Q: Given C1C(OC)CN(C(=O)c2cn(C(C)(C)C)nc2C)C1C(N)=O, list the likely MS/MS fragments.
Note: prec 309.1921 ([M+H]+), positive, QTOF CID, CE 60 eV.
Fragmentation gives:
68.050; 14 | 82.030; 5 | 100.076; 8 | 109.040; 100
CCS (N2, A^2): 175.2
